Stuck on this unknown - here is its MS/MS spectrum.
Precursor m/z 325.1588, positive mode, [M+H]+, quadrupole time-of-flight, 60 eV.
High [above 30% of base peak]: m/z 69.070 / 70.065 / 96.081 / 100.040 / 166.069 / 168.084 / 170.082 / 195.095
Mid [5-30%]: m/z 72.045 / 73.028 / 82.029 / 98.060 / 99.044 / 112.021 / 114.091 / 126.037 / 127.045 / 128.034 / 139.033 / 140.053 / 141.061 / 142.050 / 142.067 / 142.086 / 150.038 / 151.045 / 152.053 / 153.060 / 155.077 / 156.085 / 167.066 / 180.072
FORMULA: C16H24N2O3S
GROUPS: lactone, tertiary amine, morpholine, thiazole
SMILES: CC1CC(N2CCOC(c3nc(C(C)(C)C)cs3)C2)C(=O)O1
